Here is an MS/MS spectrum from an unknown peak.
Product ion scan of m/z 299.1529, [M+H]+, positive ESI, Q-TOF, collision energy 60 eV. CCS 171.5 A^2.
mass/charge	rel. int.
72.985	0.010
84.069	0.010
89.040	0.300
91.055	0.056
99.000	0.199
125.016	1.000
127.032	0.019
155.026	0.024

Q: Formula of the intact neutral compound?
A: C15H23ClN2O2
Q: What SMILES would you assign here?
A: C1CN(CC(C)O)CCN1Cc1cc(Cl)ccc1OC
